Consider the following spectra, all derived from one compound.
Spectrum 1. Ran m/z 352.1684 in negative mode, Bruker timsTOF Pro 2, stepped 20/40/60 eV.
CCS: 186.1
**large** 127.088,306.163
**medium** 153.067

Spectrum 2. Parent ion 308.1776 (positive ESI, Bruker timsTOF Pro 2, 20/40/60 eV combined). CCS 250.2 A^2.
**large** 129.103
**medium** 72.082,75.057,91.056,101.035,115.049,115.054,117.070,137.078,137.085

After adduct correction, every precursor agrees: 307.1702 from 352.1684 as [M+HCOO]-, 307.1703 from 308.1776 as [M+H]+.
{"formula": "C16H22FN3O2", "fragments": "from the [M+HCOO]- precursor, 306.163 C16H21FN3O2-, 153.067 C7H9N2O2-, 127.088 C6H11N2O-", "smiles": "Cc1ccc(C(C)NC(=O)NCC(=O)NCC2CC2)cc1F"}
